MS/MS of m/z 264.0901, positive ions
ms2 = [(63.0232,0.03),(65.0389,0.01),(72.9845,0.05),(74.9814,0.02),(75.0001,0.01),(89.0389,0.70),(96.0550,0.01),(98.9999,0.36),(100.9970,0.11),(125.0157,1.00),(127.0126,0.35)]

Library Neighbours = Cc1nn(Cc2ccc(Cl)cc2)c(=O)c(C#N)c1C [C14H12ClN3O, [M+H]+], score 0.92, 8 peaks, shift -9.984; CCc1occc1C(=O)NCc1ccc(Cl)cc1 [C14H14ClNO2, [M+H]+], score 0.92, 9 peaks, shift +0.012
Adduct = [M+H]+
Neutral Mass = 263.0825
Formula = C13H14ClN3O
Precursor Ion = C13H15ClN3O+
Diagnostic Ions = 125.0157 = chlorobenzyl
Smiles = c1cc(Cl)ccc1Cn1cc(NC(=O)CC)cn1
Instrument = Bruker timsTOF Pro 2
Collision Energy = 60 eV
Ccs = 164.7
